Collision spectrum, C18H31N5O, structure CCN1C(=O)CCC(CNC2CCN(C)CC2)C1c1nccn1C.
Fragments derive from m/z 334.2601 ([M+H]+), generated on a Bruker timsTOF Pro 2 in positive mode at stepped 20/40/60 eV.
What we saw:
strong (>30%): 334.260 163.088
medium (5-30%): 289.202 208.145 135.093 121.077 98.097 96.081
